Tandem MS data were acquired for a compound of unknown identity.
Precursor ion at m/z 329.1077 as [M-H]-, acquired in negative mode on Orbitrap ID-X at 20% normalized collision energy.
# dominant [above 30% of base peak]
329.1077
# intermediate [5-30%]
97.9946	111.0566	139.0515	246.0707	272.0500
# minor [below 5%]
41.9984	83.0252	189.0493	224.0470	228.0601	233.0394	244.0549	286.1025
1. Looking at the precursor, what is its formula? C16H17N4O2S-
2. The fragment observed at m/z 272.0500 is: C13H10N3O2S-
3. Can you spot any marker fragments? 41.9984 = cyanate
4. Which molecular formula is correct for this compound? C16H18N4O2S
5. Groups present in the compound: amide, thioether, benzene ring, imidazole
6. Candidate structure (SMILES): C=CCNC(=O)CNC(=O)c1cccc(-n2ccnc2SC)c1
